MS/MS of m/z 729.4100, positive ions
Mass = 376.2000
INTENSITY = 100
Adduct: [2M+Na]+
Formula: C21H27N3O2
Precursor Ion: C42H54N6NaO4+
Fragments: 376.2000 C21H27N3NaO2+
Rdbe: 10
Instrument: Bruker timsTOF Pro 2
Collision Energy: stepped 20/40/60 eV
Ccs: 263.3
